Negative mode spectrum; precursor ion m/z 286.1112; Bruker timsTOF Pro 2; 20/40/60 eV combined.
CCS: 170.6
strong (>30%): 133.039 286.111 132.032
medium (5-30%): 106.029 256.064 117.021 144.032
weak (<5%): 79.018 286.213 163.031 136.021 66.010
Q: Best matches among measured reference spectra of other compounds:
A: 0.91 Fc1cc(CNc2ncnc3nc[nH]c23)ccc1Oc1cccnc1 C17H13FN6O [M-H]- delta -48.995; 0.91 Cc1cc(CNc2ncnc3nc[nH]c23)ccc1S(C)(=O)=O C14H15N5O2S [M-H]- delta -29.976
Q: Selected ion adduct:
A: [M-H]-
Q: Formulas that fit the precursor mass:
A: C6H16ClF2N9 (-0.2 ppm), C14H14FN5O (+0.8 ppm), C9H14F5N5 (+5.4 ppm); 28 CHNOPSFCl formulas within 10 ppm
Q: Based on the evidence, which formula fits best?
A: C14H14FN5O
Q: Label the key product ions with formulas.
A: 256.064 C12H7FN5O-, 132.032 C5H2N5-, 117.021 C5HN4-
Q: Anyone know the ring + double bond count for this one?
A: 10
Q: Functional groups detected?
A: methoxy; benzene ring; imidazole; pyrimidine; aryl fluoride
Q: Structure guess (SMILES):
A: COc1ccc(C(C)Nc2ncnc3nc[nH]c23)cc1F
